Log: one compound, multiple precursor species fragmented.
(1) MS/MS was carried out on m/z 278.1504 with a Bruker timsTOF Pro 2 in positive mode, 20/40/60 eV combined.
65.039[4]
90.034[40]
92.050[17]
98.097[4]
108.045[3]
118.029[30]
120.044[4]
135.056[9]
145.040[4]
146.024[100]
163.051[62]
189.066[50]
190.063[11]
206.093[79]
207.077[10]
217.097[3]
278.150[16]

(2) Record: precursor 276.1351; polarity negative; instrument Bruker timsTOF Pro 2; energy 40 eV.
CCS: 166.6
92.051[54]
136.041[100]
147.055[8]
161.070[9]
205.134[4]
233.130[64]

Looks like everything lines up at 277.1431 from 278.1504 as [M+H]+; 277.1424 from 276.1351 as [M-H]- neutral.
Question: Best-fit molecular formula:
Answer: C14H19N3O3
Question: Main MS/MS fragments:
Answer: from the [M+H]+ precursor, 206.093 C10H12N3O2+; 189.066 C10H9N2O2+; 163.051 C8H7N2O2+; 146.024 C8H4NO2+; 90.034 C6H4N+
Question: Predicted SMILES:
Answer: CC1(C)COCCN1C(=O)c1cccc(NC(N)=O)c1
Question: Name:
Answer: [3-(3,3-dimethylmorpholine-4-carbonyl)phenyl]urea
